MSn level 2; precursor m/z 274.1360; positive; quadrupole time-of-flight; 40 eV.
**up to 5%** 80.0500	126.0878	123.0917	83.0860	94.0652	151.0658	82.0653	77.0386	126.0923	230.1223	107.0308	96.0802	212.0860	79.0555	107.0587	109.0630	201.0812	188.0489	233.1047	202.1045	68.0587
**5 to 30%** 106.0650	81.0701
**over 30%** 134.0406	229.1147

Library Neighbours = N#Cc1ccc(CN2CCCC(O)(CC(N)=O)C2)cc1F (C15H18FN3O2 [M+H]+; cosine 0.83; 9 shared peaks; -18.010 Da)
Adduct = [M+H-H2O]+
Neutral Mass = 291.1383
Candidate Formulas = C17H22ClNO (+1.0 ppm), C15H18FN3O2 (+3.4 ppm), C15H21N3OS (-4.3 ppm), C10H16F3N7 (-9.1 ppm), C12H19F6N (-9.9 ppm); 21 CHNOPSFCl formulas within 10 ppm
Formula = C15H18FN3O2
Neutral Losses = CH3NO (formamide (or NH3 + CO)) to 229.1147
Groups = amide, alcohol, tertiary amine, nitrile, benzene ring, piperidine, aryl fluoride
Name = 2-{1-[(2-cyano-5-fluorophenyl)methyl]-3-hydroxypiperidin-3-yl}acetamide
Smiles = N#Cc1ccc(F)cc1CN1CCCC(O)(CC(N)=O)C1
